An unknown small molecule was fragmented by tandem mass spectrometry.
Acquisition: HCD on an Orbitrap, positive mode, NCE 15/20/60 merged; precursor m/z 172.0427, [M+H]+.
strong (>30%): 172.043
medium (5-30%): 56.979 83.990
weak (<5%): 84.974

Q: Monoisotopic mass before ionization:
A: 171.0354
Q: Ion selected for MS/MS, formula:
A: C7H10NO2S+
Q: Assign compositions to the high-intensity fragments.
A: 83.990 C3H2NS+
Q: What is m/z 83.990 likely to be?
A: C3H2NS+
Q: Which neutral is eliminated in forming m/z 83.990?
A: C4H8O2
Q: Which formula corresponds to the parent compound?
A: C7H9NO2S
Q: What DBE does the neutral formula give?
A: 4
Q: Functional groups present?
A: carboxylic acid, thiazole
Q: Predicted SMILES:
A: CC(C)c1nc(C(=O)O)cs1
